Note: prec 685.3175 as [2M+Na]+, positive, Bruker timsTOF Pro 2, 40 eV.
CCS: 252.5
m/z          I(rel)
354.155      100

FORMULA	C16H21N5O3
